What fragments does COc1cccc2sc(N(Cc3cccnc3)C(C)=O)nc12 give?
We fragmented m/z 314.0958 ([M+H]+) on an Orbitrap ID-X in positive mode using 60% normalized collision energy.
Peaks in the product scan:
BEGIN PEAKS
65.038;13
92.049;100
93.057;33
107.060;5
110.060;5
151.032;26
179.027;15
180.035;11
240.035;21
255.059;7
272.086;5
280.054;5
END PEAKS
